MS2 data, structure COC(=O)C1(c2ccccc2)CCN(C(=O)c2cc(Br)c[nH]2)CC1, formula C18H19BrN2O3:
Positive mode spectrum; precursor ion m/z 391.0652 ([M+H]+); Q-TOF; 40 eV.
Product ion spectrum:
131.086	4	C10H11+
160.113	100	C11H14N+
171.940	13	C5H3BrNO+
188.108	6	C12H14NO+
200.966	3	C6H6BrN2O+
220.134	50	C13H18NO2+
CCS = 183.4
